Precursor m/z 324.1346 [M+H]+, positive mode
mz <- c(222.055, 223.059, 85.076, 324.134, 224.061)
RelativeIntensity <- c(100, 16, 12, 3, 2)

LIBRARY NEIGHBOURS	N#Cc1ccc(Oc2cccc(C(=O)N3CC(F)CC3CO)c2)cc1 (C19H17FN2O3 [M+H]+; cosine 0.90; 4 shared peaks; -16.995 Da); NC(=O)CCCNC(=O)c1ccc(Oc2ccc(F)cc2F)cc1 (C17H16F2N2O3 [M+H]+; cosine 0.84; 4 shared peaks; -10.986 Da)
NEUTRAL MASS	323.1270
FORMULA	C18H17N3O3
SMILES	NC(=O)CCCNC(=O)c1ccc2noc(-c3ccccc3)c2c1
INSTRUMENT	Bruker timsTOF Pro 2
COLLISION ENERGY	20 eV
CCS	183.0
